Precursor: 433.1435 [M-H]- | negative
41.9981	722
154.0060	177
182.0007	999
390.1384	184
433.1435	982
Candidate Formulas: C14H29ClF2N6OS2 (+1.6 ppm), C16H29F3N2O4S2 (-3.0 ppm), C21H24ClFN4O3 (-3.0 ppm), C14H24ClFN10OS (-4.6 ppm), C19H31O7PS (-4.7 ppm); 109 CHNOPSFCl formulas within 5 ppm
Formula: C21H24ClFN4O3
Diagnostic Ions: 41.9981 = cyanate
Smiles: CC1CN(Cc2ccc(F)cc2)CCN1C(=O)COc1ccc(Cl)cc1NC(N)=O
Instrument: Orbitrap ID-X
Collision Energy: NCE 15
